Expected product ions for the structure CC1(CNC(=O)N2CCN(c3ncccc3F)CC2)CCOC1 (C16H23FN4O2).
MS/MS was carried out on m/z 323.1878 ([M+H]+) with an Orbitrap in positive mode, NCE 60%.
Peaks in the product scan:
70.028 <6> = C3H4NO+, 112.055 <6>, 114.035 <4>, 119.060 <4> = C7H7N2+, 137.051 <3> = C7H6FN2+, 139.066 <100> = C7H8FN2+, 165.082 <7> = C9H10FN2+, 166.077 <14> = C8H9FN3+.
